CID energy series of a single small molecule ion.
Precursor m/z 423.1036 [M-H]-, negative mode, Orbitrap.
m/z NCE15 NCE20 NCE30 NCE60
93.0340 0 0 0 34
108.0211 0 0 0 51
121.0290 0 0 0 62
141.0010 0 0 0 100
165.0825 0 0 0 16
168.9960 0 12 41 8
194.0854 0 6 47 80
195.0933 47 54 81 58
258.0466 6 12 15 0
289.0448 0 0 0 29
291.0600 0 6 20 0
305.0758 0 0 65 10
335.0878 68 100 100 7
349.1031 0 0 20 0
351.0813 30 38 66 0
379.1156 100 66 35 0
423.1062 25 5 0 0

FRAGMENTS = 349.1031 C17H18FN2O3S-, 335.0878 C16H16FN2O3S-, 289.0448 C14H10FN2O2S-, 168.9960 C7H5O3S-, 165.0825 C9H10FN2-, 141.0010 C6H5O2S-, 121.0290 C7H5O2-, 108.0211 C6H4O2-
FORMULA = C19H21FN2O6S
SMILES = CCOc1ccc(S(=O)(=O)Nc2cc(F)cc(N3CCOCC3)c2)cc1C(=O)O
